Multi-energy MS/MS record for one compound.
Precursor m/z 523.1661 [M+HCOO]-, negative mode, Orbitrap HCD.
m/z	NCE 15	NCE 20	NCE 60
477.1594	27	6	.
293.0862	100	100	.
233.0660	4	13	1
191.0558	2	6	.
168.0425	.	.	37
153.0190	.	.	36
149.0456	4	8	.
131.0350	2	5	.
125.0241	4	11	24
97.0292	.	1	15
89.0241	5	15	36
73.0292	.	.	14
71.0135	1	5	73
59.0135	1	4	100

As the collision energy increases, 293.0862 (C11H17O9-) gives way to 59.0135 (C2H3O2-) as the dominant ion.
Fragments: 477.1594 C20H29O13-; 293.0862 C11H17O9-; 233.0660 C9H13O7-; 168.0425 C8H8O4-; 153.0190 C7H5O4-; 125.0241 C6H5O3-; 97.0292 C5H5O2-; 89.0241 C3H5O3-
Formula: C20H30O13
Class: Carbohydrates and carbohydrate conjugates
Smiles: COc1cc(OC2OC(COC3OCC(O)(CO)C3O)C(O)C(O)C2O)cc(OC)c1OC
Name: Kelampayoside A
